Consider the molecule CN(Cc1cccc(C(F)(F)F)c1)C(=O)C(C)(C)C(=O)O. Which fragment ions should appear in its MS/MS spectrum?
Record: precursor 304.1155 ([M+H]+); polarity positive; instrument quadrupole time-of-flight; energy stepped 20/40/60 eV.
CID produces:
100.0767/0.025 C5H10NO+
109.0458/0.152
119.0299/0.027
128.0718/0.033 C6H10NO2+
159.0427/1.000 C8H6F3+
188.0693/0.020 C9H9F3N+
230.1163/0.029
258.1111/0.026 C13H15F3NO+
286.1055/0.071 C14H15F3NO2+
304.1160/0.029 C14H17F3NO3+
